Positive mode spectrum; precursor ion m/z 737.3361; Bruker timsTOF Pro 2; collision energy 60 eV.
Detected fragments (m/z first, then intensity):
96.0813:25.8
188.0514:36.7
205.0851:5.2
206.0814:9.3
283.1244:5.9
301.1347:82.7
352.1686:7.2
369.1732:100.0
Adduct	[2M+H]+
Formula	C20H21FN4O2
Fragments	301.1347 C17H18FN2O2+, 283.1244 C17H16FN2O+, 96.0813 C6H10N+
Name	rac-4-(4-fluorophenyl)-N-[(1R,2R)-2-hydroxy-4-[(1H-imidazol-1-yl)methyl]cyclopentyl]-1H-pyrrole-3-carboxamide
Smiles	O=C(NC1CC(Cn2ccnc2)CC1O)c1c[nH]cc1-c1ccc(F)cc1
